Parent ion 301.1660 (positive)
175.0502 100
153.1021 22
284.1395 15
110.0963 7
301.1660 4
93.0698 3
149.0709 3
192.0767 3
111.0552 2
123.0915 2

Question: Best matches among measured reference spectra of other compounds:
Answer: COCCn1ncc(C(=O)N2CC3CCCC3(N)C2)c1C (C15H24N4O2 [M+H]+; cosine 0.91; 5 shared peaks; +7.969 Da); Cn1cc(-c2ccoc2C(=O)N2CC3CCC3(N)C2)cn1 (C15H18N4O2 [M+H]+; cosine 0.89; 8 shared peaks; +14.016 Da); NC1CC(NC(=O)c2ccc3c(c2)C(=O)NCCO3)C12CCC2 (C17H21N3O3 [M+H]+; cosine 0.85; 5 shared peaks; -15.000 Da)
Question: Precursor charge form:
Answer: [M+H]+
Question: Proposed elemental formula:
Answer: C16H20N4O2
Question: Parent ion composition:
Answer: C16H21N4O2+
Question: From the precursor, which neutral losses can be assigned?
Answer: H3N (ammonia) to 284.1395
Question: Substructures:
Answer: amide, primary amine, pyrrolidine, furan, pyrazole
Question: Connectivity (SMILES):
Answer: Cn1cc(-c2ccoc2C(=O)N2CC3CCCC3(N)C2)cn1
Question: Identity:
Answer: 2-[3-(1-methyl-1H-pyrazol-4-yl)furan-2-carbonyl]-octahydrocyclopenta[c]pyrrol-3a-amine
Question: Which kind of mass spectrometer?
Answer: Orbitrap ID-X
Question: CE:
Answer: NCE 30
